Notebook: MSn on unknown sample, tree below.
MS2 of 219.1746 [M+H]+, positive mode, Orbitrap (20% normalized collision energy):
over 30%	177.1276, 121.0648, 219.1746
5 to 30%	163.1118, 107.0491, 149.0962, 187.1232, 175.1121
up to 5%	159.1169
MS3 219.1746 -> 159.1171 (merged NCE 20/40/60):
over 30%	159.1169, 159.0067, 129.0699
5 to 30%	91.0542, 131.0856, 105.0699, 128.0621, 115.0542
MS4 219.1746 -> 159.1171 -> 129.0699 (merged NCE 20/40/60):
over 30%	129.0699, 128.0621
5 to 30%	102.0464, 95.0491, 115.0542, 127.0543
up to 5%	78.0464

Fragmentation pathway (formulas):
C15H23O+ -(C3H8O)-> C12H15+ -(C2H6)-> C10H9+
{"formula": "C15H22O", "smiles": "C1(C)CCCC2=CC(=O)C3C(C3(C)C)C21C", "name": "Aristolone", "reported_from": "Laurencia similis, Cyperus rotundus, Axinyssa isabela and others"}
